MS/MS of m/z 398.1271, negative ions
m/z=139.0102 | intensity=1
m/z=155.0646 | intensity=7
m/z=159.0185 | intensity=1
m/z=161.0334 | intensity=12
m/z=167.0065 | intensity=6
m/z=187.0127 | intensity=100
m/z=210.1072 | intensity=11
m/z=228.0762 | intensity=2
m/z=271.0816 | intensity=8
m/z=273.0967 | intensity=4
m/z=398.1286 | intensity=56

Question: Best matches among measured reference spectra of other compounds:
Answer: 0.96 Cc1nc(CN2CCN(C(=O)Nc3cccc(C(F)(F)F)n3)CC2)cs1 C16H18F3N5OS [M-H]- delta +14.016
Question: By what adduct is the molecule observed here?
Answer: [M-H]-
Question: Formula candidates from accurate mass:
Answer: C17H20F3N5OS (+0.8 ppm), C22H17N5O3 (+3.1 ppm), C15H22FN7OS2 (+8.1 ppm); 131 CHNOPSFCl formulas within 10 ppm
Question: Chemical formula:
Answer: C17H20F3N5OS
Question: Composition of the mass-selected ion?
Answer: C17H19F3N5OS-
Question: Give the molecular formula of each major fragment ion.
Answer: 210.1072 C10H16N3S-; 187.0127 C7H2F3N2O-; 161.0334 C6H4F3N2-
Question: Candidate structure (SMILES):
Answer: CCc1nc(CN2CCN(C(=O)Nc3ccc(C(F)(F)F)nc3)CC2)cs1
Question: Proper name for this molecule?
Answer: 4-[(2-ethyl-1,3-thiazol-4-yl)methyl]-N-[6-(trifluoromethyl)pyridin-3-yl]piperazine-1-carboxamide
Question: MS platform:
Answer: Bruker timsTOF Pro 2
Question: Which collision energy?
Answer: 40 eV
Question: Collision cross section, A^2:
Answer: 203.2
